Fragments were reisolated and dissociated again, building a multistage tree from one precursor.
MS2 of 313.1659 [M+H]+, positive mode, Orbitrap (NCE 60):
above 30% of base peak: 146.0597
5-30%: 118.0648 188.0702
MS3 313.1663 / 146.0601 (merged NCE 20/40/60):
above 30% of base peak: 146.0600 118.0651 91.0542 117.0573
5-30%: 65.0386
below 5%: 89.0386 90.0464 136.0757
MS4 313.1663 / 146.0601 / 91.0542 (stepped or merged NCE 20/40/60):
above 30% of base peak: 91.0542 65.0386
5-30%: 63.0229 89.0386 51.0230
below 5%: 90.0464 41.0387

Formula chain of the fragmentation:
C17H21N4O2+, minus C8H13N3O gives C9H8NO+, minus C2HNO gives C7H7+
FORMULA: C17H20N4O2
SMILES: CC(=O)N1CCc2cc(C(=O)Nc3c(C)c(C)nn3C)ccc21
